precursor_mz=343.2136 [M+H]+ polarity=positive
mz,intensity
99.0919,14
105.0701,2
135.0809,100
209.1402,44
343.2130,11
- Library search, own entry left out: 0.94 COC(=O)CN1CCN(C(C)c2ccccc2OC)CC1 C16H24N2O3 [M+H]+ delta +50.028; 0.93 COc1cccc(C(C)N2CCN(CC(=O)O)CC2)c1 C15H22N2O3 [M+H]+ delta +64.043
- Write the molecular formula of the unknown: C19H26N4O2
- Molecular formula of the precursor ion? C19H27N4O2+
- Main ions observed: 209.1402 C10H17N4O+, 135.0809 C9H11O+, 99.0919 C5H11N2+
- Write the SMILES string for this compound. COc1ccccc1C(C)N1CCN(Cc2nnc(C3CC3)o2)CC1
- Instrument: Bruker timsTOF Pro 2
- Collision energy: 20 eV
- CCS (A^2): 184.5
